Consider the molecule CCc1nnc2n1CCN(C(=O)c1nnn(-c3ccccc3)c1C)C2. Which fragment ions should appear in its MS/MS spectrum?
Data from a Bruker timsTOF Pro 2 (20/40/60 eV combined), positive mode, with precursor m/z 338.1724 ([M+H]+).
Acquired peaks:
# intense (30-100%)
338.1733
# moderate (5-30%)
77.0390, 118.0657, 124.0875, 130.0659, 144.0816, 151.0986, 158.0619, 160.0768, 310.1669
# faint (0-5%)
103.0546, 153.1143
CCS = 188.0
